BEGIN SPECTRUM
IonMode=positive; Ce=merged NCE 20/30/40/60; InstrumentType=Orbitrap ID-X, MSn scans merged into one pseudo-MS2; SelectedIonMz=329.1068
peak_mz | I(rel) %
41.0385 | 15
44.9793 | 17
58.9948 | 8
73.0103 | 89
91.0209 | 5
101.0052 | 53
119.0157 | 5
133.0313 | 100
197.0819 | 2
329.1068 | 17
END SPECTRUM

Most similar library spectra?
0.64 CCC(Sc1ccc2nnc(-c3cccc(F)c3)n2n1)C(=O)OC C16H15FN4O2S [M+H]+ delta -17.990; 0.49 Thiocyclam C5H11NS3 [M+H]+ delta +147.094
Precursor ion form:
[M+H]+
Which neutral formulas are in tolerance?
C16H16N4O2S (+0.4 ppm), C16H13F5N2 (-1.1 ppm), C11H19F3N4S2 (-2.4 ppm), C13H14F2N4O4 (+3.7 ppm); 32 CHNOPSFCl formulas within 5 ppm
Suggest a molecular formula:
C16H16N4O2S
Interpreted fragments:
133.0313 C5H9O2S+, 119.0157 C4H7O2S+, 101.0052 C4H5OS+, 91.0209 C3H7OS+, 73.0103 C3H5S+, 58.9948 C2H3S+, 41.0385 C3H5+
Substructure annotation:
ester; methoxy; thioether; benzene ring
SMILES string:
COC(=O)CC(C)Sc1ccc2nnc(-c3ccccc3)n2n1
